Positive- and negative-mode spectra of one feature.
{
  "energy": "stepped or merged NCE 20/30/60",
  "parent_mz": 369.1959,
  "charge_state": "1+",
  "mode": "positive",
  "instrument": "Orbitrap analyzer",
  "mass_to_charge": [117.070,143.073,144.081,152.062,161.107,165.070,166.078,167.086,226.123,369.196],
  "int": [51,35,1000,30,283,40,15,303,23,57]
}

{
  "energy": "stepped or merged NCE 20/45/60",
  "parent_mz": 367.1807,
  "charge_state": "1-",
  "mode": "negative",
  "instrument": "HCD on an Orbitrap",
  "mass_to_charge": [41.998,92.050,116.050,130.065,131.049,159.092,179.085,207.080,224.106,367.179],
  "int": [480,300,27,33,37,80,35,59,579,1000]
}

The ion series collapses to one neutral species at 368.1886 from 369.1959 as [M+H]+; 368.1880 from 367.1807 as [M-H]-.
Q: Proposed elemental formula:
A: C25H24N2O
Q: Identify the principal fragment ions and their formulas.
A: from the [M-H]- precursor, 224.106 C15H14NO-, 207.080 C15H11O-, 159.092 C10H11N2-, 131.049 C9H7O-, 41.998 CNO-
Q: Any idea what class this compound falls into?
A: Benzenoids > Benzene and substituted derivatives > Diphenylmethanes
Q: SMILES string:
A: O=C(CC(c1ccccc1)c1ccccc1)NCCc1c[nH]c2ccccc12
